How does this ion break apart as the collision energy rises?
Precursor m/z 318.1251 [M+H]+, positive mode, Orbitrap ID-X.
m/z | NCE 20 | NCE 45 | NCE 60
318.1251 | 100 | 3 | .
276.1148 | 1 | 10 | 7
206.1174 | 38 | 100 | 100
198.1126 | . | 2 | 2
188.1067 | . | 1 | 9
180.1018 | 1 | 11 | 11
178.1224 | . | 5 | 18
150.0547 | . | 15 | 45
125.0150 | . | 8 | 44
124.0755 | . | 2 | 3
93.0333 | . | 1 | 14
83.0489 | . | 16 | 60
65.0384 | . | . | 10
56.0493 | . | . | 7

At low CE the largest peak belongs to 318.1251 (C18H21ClNO2+); by high CE, 206.1174 (C12H16NO2+) is largest.
- Give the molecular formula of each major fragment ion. 276.1148 C16H19ClNO+; 206.1174 C12H16NO2+; 180.1018 C10H14NO2+; 178.1224 C11H16NO+; 150.0547 C8H8NO2+; 125.0150 C7H6Cl+; 93.0333 C6H5O+; 83.0489 C5H7O+
- What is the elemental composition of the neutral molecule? C18H20ClNO2
- Write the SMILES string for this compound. CN1C(=O)CC(c2ccc(Cl)cc2)C2=C1CC(C)(C)CC2=O
